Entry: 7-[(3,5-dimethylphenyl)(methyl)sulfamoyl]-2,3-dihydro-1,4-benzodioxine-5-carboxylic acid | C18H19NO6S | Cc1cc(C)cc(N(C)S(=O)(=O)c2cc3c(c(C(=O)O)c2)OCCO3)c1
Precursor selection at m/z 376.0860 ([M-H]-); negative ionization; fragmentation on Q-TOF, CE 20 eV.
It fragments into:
picco 332.0970: 100.0 "C17H18NO4S-"
picco 268.1332: 6.5
picco 199.0068: 32.9 "C8H7O4S-"
picco 198.0600: 4.4 "C9H12NO2S-"
picco 197.9994: 59.1
picco 150.0322: 12.8 "C8H6O3-"
picco 134.0977: 5.9 "C9H12N-"
picco 134.0369: 6.6 "C8H6O2-"
